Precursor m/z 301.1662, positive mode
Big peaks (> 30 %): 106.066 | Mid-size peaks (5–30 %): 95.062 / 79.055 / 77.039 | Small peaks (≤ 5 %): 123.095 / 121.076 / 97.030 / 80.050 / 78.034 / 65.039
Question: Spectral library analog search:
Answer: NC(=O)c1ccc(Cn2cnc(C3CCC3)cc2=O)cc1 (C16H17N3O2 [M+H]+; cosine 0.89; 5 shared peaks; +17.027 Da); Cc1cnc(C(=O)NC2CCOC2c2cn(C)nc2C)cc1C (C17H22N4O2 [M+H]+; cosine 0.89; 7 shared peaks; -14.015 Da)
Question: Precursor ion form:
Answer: [M+H]+
Question: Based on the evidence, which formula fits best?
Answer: C16H20N4O2
Question: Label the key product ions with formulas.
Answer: 106.066 C7H8N+, 95.062 C5H7N2+, 80.050 C5H6N+, 78.034 C5H4N+, 77.039 C6H5+
Question: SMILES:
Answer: Cc1cccnc1CNC(=O)C1CCOC1c1cnn(C)c1
Question: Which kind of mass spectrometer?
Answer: Bruker timsTOF Pro 2
Question: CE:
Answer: 60 eV
Question: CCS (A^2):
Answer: 172.2
